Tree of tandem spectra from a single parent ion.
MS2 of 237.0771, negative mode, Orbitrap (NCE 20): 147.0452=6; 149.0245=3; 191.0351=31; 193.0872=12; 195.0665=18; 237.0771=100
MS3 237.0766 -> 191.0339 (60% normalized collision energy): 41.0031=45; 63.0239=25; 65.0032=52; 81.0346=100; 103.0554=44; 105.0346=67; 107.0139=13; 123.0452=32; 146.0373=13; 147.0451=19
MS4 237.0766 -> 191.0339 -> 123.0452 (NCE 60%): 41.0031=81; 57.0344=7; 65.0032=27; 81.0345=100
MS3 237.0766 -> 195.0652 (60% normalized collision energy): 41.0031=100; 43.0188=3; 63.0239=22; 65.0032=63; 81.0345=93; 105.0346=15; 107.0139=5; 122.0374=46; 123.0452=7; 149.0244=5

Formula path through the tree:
C12H13O5- -(C2H6O)-> C10H7O4- -(C3O2)-> C7H7O2-
C12H13O5- -(C2H2O)-> C10H11O4-
Precursor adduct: [M-H]-
Formula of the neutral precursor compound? C12H14O5
Classification: Organic oxygen compounds > Organooxygen compounds
Annotation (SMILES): CCOC(=O)Cc1cc(O)cc(O)c1C(C)=O
Name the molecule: Curvulin
Literature-reported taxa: Pseudocochliobolus pallescens, Curvularia lunata
